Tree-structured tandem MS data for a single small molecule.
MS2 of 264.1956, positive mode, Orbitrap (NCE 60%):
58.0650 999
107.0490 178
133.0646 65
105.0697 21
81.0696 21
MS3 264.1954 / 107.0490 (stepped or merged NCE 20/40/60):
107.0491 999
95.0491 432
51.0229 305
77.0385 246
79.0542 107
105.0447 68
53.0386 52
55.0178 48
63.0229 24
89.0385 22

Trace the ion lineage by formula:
C16H26NO2+, minus C9H19NO gives C7H7O+
ADDUCT	[M+H]+
FORMULA	C16H25NO2
SMILES	CN(C)CC(c1ccc(O)cc1)C1(O)CCCCC1
NAME	Desvenlafaxine
